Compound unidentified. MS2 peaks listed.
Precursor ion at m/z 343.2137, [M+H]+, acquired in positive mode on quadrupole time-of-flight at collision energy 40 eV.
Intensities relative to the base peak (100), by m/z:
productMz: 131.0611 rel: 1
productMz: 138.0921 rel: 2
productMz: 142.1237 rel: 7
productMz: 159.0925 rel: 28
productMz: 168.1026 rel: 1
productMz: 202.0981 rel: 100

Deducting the [M+H]+ adduct from the precursor gives 343.2137 - 1.0073 = 342.2064 Da.
33 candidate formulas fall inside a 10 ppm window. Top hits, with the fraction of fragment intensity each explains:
C16H27FN4O3 -0.9 ppm, 100%
C10H28FN8O2P +2.2 ppm, 99%
C19H26N4O2 +2.5 ppm, 100%
C9H27FN10OS -2.9 ppm, 98%
Result: C19H26N4O2 (+2.5 ppm, RDBE 9). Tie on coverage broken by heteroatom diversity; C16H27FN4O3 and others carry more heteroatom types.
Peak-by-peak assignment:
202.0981 C11H12N3O+, loss of C8H15NO
159.0925 C10H11N2+, loss of C9H16N2O2
142.1237 C8H16NO+, loss of C11H11N3O
The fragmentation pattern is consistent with O=C(NCCCc1nc2ccccc2[nH]1)N1CCC2(CCOCC2)C1, formula C19H26N4O2.
